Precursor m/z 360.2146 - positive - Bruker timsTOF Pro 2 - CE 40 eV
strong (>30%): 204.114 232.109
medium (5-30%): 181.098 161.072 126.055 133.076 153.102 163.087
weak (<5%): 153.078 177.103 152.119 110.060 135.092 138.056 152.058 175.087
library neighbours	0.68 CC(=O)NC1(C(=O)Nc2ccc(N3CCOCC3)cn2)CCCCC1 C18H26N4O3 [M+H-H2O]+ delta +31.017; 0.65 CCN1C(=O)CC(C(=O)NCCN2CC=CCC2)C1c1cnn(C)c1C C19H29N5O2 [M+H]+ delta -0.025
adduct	[M+H]+
candidate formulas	C19H28F3NO2 (+0.3 ppm), C17H25N7O2 (+1.0 ppm), C13H30FN3O7 (+1.5 ppm), C16H30ClN5O2 (-4.1 ppm); 35 CHNOPSFCl formulas within 10 ppm
formula	C17H25N7O2
fragments	232.109 C12H14N3O2+; 204.114 C11H14N3O+; 181.098 C9H13N2O2+
rdbe	9
smiles	CCN1C(=O)CC(C(=O)NCCn2cnnc2C)C1c1cnn(C)c1C
